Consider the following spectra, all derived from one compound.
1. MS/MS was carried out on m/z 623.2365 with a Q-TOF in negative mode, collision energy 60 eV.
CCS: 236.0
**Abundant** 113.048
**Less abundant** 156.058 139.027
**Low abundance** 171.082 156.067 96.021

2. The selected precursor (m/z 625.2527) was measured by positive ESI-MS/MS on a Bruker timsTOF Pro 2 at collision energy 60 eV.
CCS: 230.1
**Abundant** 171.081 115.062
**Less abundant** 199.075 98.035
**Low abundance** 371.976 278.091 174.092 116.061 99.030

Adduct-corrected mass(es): 312.1219 from 623.2365 as [2M-H]-, 312.1227 from 625.2527 as [2M+H]+.
Q: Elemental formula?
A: C16H16N4O3
Q: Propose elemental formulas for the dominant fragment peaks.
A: from the [2M-H]- precursor, 139.027 C4H3N4O2-, 113.048 C3H5N4O-
Q: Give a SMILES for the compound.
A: COc1ccc2cccc(CC(=O)NCc3n[nH]c(=O)[nH]3)c2c1
